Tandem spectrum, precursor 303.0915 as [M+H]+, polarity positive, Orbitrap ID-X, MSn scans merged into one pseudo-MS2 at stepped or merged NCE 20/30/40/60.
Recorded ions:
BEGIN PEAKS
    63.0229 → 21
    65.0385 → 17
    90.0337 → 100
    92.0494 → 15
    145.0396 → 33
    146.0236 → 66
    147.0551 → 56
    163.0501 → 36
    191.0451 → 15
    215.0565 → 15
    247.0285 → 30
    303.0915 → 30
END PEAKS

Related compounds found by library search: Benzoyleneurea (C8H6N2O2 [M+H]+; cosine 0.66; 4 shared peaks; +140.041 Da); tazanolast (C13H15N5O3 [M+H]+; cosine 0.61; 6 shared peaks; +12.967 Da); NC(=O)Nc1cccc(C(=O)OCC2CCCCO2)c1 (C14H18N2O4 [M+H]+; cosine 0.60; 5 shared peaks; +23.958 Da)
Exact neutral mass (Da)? 302.0837
Anyone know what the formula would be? C14H14N4O2S
SMILES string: CCCCSc1nc(=O)c2nc3ccccc3c(=O)n2[nH]1
